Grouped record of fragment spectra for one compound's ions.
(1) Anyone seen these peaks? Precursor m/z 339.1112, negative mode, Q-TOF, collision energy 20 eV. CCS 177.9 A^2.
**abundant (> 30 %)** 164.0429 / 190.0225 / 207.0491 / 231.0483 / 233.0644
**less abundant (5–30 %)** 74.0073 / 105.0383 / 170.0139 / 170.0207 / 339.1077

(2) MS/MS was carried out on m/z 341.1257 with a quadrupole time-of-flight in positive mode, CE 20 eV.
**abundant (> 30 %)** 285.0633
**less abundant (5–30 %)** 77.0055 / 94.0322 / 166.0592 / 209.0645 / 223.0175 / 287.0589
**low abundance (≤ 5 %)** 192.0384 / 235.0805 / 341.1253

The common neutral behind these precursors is 340.1185 from 339.1112 as [M-H]-; 340.1184 from 341.1257 as [M+H]+.
Q: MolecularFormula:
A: C12H19F3N4O2S
Q: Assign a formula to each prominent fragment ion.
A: from the [M-H]- precursor, 164.0429 C5H5F3N3-; 105.0383 C4H9OS-; 74.0073 C2H4NS-
Q: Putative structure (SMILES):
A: CC(C)(C)S(=O)CCNC(=O)Nc1cnn(CC(F)(F)F)c1
Q: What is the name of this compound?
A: 3-[2-(2-methylpropane-2-sulfinyl)ethyl]-1-[1-(2,2,2-trifluoroethyl)-1H-pyrazol-4-yl]urea
